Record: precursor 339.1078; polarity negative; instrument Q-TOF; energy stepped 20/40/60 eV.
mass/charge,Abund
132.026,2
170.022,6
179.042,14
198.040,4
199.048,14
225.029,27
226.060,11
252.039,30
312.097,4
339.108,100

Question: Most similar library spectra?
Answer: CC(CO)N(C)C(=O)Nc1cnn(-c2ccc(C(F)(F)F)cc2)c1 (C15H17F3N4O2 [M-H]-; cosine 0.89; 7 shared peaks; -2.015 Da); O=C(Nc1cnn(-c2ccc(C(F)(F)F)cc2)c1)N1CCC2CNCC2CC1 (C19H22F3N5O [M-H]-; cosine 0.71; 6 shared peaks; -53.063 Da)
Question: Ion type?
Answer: [M-H]-
Question: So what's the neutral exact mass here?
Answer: 340.1147
Question: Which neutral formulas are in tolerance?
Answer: C15H15F3N4O2 (+1.1 ppm), C20H18ClFN2 (+2.4 ppm), C11H22FN4O3PS (+4.9 ppm), C15H21ClN4OS (+7.7 ppm), C13H17FN6O2S (+9.7 ppm); 77 CHNOPSFCl formulas within 10 ppm
Question: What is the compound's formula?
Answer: C15H15F3N4O2
Question: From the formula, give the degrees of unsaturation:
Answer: 9
Question: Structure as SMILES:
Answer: O=C(Nc1cnn(-c2ccc(C(F)(F)F)cc2)c1)N1CCC(O)C1
